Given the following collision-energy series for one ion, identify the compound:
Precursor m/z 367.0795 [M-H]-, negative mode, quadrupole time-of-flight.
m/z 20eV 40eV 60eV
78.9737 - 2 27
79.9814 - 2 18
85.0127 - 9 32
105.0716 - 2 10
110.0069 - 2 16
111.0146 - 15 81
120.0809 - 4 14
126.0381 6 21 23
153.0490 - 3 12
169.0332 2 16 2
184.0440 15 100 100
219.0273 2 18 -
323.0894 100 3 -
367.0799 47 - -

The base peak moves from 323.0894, C15H19N2O2S2-, at the lowest energy to 184.0440, C8H10NO2S-, at the highest.
Molecular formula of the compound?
C16H20N2O4S2
Structural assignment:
c1(CCNS(=O)(=O)c2cc(C(=O)O)c(C)cc2C)sc(C)nc1C
